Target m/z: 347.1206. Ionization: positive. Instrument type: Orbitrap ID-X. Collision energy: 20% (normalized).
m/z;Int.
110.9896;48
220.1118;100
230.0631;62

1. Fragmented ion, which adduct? [M+H]+
2. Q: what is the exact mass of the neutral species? 346.1140
3. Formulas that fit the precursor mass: C21H18N2OS (-1.9 ppm), C15H17F3N2O4 (-2.1 ppm), C8H17F3N8O2S (-4.1 ppm); 45 CHNOPSFCl formulas within 5 ppm
4. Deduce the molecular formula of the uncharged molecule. C21H18N2OS
5. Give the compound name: N-[2-(1H-indol-3-yl)-2-phenylethyl]thiophene-2-carboxamide
6. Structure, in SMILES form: O=C(NCC(c1ccccc1)c1c[nH]c2ccccc12)c1cccs1
